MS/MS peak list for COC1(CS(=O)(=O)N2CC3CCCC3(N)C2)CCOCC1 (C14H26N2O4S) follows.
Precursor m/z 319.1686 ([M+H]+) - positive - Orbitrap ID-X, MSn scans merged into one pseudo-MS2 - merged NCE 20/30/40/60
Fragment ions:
41.0385 [10] [C3H5+]
67.0540 [9] [C5H7+]
69.0697 [26] [C5H9+]
79.0540 [7] [C6H7+]
81.0697 [9] [C6H9+]
93.0697 [7] [C7H9+]
95.0490 [4] [C6H7O+]
96.0804 [11] [C6H10N+]
97.0646 [41] [C6H9O+]
108.0806 [3] [C7H10N+]
110.0963 [43] [C7H12N+]
125.1071 [6] [C7H13N2+]
127.1228 [33] [C7H15N2+]
173.0743 [12] [C7H13N2OS+]
190.0532 [6] [C7H12NO3S+]
206.1540 [3]
223.1805 [8]
270.1158 [17] [C13H20NO3S+]
287.1424 [100] [C13H23N2O3S+]
319.1683 [9] [C14H27N2O4S+]
